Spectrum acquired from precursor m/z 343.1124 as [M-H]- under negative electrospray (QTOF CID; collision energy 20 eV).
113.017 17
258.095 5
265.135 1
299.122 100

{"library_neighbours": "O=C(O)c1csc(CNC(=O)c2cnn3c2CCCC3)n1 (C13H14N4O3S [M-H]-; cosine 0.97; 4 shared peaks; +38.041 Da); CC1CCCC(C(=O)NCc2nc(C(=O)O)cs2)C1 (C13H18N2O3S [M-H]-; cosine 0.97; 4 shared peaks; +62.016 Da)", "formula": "C18H20N2O3S", "groups": "carboxylic acid; amide; benzene ring; thiazole", "smiles": "CC(C)c1ccc(C2CC2C(=O)NCc2nc(C(=O)O)cs2)cc1"}
